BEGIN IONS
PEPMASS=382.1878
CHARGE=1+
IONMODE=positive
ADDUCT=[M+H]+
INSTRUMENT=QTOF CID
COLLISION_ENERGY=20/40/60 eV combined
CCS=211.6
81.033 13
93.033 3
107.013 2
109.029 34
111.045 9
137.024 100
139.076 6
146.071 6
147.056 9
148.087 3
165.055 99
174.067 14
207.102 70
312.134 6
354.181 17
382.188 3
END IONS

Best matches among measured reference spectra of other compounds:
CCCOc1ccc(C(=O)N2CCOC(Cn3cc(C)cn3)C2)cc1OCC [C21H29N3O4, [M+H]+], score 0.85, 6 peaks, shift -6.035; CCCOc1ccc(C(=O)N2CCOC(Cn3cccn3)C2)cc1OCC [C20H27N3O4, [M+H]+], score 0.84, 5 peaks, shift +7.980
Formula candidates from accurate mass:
C20H23N5O3 (+1.1 ppm), C15H26F3N5OS (-1.3 ppm), C20H31NO2S2 (+2.4 ppm), C12H28ClN9OS (-5.5 ppm); 59 CHNOPSFCl formulas within 10 ppm
Which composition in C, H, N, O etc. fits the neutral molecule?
C20H23N5O3
SMILES:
c1(-n2cnnn2)ccc(C)c(NC(=O)c2ccc(OCCC)c(OCC)c2)c1
